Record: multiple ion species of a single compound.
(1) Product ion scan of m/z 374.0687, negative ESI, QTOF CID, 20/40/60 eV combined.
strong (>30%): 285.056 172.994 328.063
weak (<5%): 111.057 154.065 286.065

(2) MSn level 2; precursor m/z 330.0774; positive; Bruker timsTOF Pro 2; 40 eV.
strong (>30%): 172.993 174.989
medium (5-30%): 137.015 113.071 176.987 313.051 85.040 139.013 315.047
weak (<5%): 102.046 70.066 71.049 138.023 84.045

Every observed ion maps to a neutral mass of 329.0705 from 374.0687 as [M+HCOO]-, 329.0701 from 330.0774 as [M+H]+.
FORMULA	C14H17Cl2N3O2
FRAGMENTS	from the [M+H]+ precursor, 313.051 C14H15Cl2N2O2+, 172.993 C8H7Cl2+, 137.015 C8H6Cl+, 113.071 C5H9N2O+, 85.040 C3H5N2O+
SMILES	CC(C(=O)NC1CCN(C(N)=O)C1)c1ccc(Cl)c(Cl)c1
